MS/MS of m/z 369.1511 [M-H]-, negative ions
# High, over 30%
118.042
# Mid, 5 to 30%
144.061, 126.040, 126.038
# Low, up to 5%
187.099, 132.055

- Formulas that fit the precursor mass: C18H22N6OS (+2.2 ppm), C20H23ClN4O (+6.3 ppm), C10H23FN8O4S (+9.9 ppm); 83 CHNOPSFCl formulas within 10 ppm
- Candidate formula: C18H22N6OS
- What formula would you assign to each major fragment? 132.055 C7H6N3-, 126.038 C6H8NS-, 118.042 C6H4N3-
- Determine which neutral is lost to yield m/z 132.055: C11H15N3OS
- Report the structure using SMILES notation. CC(C)c1csc(CNC(=O)N2CCN(c3ccc(C#N)cn3)CC2)n1
- What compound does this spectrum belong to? 4-(5-cyanopyridin-2-yl)-N-{[4-(propan-2-yl)-1,3-thiazol-2-yl]methyl}piperazine-1-carboxamide
- Which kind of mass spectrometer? Bruker timsTOF Pro 2
- Energy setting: 60 eV
- Collision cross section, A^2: 201.6
